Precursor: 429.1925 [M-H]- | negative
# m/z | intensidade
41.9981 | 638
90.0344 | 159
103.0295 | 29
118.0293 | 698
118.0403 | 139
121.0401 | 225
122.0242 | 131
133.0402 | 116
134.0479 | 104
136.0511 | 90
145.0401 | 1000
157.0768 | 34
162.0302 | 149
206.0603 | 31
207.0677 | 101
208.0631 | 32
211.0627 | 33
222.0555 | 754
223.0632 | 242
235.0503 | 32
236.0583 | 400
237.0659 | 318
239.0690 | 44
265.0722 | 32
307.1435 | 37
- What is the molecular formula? C25H26N4O3
- Formula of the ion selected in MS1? C25H25N4O3-
- Any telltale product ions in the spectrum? 41.9981 = cyanate
- Translate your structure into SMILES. CCCCCOc1ccc(C2Nc3ccccc3C(=O)N2NC(=O)c2ccncc2)cc1
- Which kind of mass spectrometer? Orbitrap ID-X
- Which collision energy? NCE 60
